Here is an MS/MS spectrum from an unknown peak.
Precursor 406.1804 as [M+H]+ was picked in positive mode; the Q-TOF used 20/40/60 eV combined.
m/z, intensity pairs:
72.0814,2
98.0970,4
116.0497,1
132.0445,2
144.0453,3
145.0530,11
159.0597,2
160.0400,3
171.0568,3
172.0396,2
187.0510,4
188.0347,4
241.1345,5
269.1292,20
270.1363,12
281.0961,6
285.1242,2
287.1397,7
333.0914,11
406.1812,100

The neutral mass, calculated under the [M+H]+ assumption, is 406.1804 - 1.0073 = 405.1731 Da.
Formula: C20H27N3O4S, +2.2 ppm, RDBE 9 (one of 113 candidates at 10 ppm).
Peak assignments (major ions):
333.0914 C16H17N2O4S+, loss of diethylamine (C4H11N)
281.0961 C13H17N2O3S+, loss of C7H11NO
270.1363 C16H18N2O2+, loss of C4H10NO2S
269.1292 C16H17N2O2+, loss of C4H11NO2S
241.1345 C15H17N2O+, loss of C5H11NO3S
187.0510 C10H7N2O2+, loss of C10H21NO2S
145.0530 C9H7NO+, loss of C11H21N2O3S
98.0970 C6H12N+, loss of C14H16N2O4S
Which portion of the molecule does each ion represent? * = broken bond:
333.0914 *S(=O)(=O)c1ccc2nc(O)cc(C(=O)N3CCCCCC3)c2c1
281.0961 *c1cc(O)nc2ccc(S(=O)(=O)N(CC)CC)cc12
270.1363 *c1ccc2nc(O)cc(C(=O)N3CCCCCC3)c2c1
269.1292 *c1ccc2nc(O)cc(C(=O)N3CCCCCC3)c2c1
The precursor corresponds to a C20H27N3O4S species with structure CCN(CC)S(=O)(=O)c1ccc2nc(O)cc(C(=O)N3CCCCCC3)c2c1.
